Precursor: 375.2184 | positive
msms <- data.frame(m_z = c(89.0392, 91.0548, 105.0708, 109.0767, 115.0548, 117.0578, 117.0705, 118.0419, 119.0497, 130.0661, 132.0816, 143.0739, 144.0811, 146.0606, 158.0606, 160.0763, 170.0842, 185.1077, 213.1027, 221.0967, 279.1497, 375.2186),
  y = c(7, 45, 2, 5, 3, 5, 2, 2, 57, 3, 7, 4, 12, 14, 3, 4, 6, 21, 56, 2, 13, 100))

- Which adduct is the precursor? [M+H]+
- Candidate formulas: C17H31ClF4N2 (-0.2 ppm), C10H25F3N10O2 (-0.8 ppm), C23H26N4O (+1.2 ppm); 53 CHNOPSFCl formulas within 10 ppm
- Predicted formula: C23H26N4O
- Which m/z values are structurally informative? 91.0548 = benzyl/tropylium
- Structure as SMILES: c1c(Cn2nc(C)cc2C)cccc1C(=O)N1CC(N)C(c2ccccc2)C1
- MS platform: Bruker timsTOF Pro 2
- Collision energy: 20/40/60 eV combined
- Collision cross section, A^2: 202.2
